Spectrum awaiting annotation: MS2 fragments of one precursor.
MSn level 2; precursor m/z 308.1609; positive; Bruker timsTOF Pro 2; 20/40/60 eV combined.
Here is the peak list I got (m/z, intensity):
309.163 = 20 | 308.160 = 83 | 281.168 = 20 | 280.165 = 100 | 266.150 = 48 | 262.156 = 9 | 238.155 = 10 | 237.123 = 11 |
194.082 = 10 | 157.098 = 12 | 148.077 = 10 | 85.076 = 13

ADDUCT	[M+H]+
NEUTRAL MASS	307.1532
FORMULA	C15H21N3O4
SMILES	CC(=O)Nc1ccc(OCC(O)CN2CCNC(=O)C2)cc1
